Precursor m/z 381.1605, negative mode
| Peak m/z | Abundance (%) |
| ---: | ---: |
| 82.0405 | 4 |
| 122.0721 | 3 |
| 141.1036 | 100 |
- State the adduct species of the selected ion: [M+HCOO]-
- Elemental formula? C16H24N4O2S
- Write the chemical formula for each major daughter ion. 141.1036 C7H13N2O-, 122.0721 C6H8N3-
- Structure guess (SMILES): CC(NC(=O)N1CCCC(CC(N)=O)C1)c1csc(C2CC2)n1
- Instrument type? Bruker timsTOF Pro 2
- Collision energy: 60 eV
- CCS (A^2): 195.4
